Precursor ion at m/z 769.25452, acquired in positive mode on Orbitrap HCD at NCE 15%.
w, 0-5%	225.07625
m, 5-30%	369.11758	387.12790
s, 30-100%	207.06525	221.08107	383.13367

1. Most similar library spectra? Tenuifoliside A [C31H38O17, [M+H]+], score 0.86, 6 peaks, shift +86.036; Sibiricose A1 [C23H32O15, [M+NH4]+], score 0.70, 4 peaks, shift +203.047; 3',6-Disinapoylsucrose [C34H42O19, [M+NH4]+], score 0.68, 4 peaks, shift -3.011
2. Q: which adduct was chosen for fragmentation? [M+H]+
3. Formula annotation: C35H44O19
4. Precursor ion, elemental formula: C35H45O19+
5. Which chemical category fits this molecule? Cinnamic acids and derivatives
6. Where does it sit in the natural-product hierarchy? Shikimates and Phenylpropanoids > Lignans
7. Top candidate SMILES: COc1cc(C=CC(=O)OCC2OC(OC3(CO)OC(CO)C(O)C3OC(=O)C=Cc3cc(OC)c(OC)c(OC)c3)C(O)C(O)C2O)cc(OC)c1O
8. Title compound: Tenuifoliside C
9. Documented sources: Polygala tenuifolia, Polygala sibirica, Polygala glomerata, Polygala amarella and others
